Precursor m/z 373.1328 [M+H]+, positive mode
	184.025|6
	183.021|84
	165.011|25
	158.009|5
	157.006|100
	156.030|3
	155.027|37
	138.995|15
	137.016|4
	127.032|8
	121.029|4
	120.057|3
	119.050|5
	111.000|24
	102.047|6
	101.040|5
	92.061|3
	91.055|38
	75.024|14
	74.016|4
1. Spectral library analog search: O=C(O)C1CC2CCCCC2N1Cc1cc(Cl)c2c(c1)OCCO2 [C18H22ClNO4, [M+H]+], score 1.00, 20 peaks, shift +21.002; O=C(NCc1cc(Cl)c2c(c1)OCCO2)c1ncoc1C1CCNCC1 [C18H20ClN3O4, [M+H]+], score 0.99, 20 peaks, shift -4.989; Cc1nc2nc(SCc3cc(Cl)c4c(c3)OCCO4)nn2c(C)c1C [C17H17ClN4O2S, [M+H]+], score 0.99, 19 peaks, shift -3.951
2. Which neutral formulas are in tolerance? C12H19F3N4O6 (-0.4 ppm), C16H22FN2O5P (+1.3 ppm), C20H21ClN2O3 (+3.9 ppm), C13H18ClFN8O2 (+8.1 ppm); 113 CHNOPSFCl formulas within 10 ppm
3. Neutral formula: C20H21ClN2O3
4. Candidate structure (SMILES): c1c(CN2CCc3c(cccc3NC(C)=O)C2)cc(Cl)c2c1OCCO2
5. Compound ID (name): N-{2-[(8-chloro-2,3-dihydro-1,4-benzodioxin-6-yl)methyl]-1,2,3,4-tetrahydroisoquinolin-5-yl}acetamide
6. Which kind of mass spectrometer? Bruker timsTOF Pro 2
7. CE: 60 eV
